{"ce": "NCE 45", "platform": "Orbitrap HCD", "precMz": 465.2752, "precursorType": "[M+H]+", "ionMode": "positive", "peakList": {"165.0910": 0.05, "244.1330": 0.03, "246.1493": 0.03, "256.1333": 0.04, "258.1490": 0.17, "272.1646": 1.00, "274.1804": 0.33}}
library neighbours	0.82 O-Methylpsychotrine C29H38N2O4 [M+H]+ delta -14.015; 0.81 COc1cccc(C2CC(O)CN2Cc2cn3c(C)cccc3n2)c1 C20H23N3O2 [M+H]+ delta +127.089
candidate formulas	C28H36N2O4 (+0.9 ppm), C22H42Cl2N4O2 (-1.2 ppm), C20H37F5N2O4 (+1.2 ppm); 54 CHNOPSFCl formulas within 5 ppm
formula	C28H36N2O4
fragments	274.1804 C17H24NO2+, 272.1646 C17H22NO2+, 258.1490 C16H20NO2+, 256.1333 C16H18NO2+, 246.1493 C15H20NO2+, 165.0910 C10H13O2+
rdbe	12
smiles	C1(CC2=NCCc3cc(O)c(OC)cc32)CC2c3cc(OC)c(OC)cc3CCN2CC1CC
name	Psychotrine
